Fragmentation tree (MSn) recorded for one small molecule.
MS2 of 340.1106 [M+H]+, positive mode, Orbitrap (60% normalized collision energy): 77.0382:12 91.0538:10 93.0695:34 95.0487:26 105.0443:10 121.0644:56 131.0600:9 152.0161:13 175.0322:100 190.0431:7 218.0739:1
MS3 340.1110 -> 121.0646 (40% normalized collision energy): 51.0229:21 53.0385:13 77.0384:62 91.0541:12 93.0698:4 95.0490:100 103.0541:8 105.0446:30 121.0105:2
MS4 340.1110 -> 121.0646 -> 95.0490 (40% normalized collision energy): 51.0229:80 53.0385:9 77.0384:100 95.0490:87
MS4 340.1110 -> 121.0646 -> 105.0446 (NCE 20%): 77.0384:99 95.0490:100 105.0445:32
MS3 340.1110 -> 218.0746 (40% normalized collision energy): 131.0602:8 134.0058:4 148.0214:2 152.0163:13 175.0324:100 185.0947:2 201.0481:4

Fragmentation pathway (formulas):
C18H18N3O2S+ -(C10H9N3OS)-> C8H9O+ -(C2H2)-> C6H7O+
C18H18N3O2S+ -(C7H6O2)-> C11H12N3S+
{"formula": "C18H17N3O2S", "smiles": "CC(Oc1ccccc1)C(=O)NCc1nccnc1-c1ccsc1"}
